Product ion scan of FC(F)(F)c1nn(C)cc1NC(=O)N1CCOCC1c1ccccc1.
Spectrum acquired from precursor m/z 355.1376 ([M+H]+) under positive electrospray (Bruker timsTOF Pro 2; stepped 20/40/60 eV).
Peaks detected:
strong (>30%): 172.0325 335.1315 [C16H17F2N4O2+] 215.0749 235.0809 [C8H10F3N4O+]
medium (5-30%): 149.0459 [C6H5N4O+] 175.0630 195.0691 121.0508 [C5H5N4+] 355.1342 [C16H18F3N4O2+] 152.0628
weak (<5%): 175.0569 103.0558 86.0601 [C4H8NO+] 164.1093 120.0809 [C8H10N+] 91.0534 [C7H7+]
Ion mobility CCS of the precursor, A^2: 174.1
